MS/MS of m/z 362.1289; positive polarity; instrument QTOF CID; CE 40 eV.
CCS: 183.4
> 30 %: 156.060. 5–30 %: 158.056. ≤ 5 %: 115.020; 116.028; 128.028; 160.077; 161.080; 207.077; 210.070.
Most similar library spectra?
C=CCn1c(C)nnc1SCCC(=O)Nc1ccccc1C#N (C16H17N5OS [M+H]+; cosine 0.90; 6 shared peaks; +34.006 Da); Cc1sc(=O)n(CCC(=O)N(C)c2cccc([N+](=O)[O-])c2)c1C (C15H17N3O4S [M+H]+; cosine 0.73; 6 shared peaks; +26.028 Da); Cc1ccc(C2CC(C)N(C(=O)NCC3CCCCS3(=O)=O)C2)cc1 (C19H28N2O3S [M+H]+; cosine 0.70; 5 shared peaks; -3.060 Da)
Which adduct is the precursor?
[M+H]+
Formula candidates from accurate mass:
C16H19N5O3S (+2.1 ppm), C14H24N3O4PS (-2.5 ppm), C17H20N3O4P (+6.9 ppm), C11H23ClF2N5O2P (-8.2 ppm), C14H24ClF3NO2P (+8.6 ppm); 88 CHNOPSFCl formulas within 10 ppm
Deduce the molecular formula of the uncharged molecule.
C16H19N5O3S
Formula, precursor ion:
C16H20N5O3S+
Structure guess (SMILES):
C=CCn1c(C)nnc1SCCC(=O)Nc1cccc([N+](=O)[O-])c1C
